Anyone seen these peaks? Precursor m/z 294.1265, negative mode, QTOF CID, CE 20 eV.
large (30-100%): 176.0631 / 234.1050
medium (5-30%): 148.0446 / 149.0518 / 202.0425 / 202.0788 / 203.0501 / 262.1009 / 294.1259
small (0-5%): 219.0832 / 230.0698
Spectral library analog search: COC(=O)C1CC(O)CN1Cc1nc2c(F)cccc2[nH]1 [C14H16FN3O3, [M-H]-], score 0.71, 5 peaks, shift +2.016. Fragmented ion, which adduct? [M-H]-. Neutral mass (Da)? 295.1332. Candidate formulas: C14H18FN3O3 (+1.9 ppm), C9H19ClFN7O (+4.8 ppm), C8H19FN7O2P (+5.4 ppm), C12H15F2N7 (-6.5 ppm); 22 CHNOPSFCl formulas within 10 ppm. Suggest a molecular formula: C14H18FN3O3. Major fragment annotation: 262.1009 C13H13FN3O2-; 234.1050 C12H13FN3O-; 202.0788 C11H9FN3-; 202.0425 C10H5FN3O-; 176.0631 C9H7FN3-; 149.0518 C8H6FN2-; 148.0446 C8H5FN2-. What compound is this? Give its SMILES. COCCN(CC(=O)OC)Cc1nc2c(F)cccc2[nH]1.
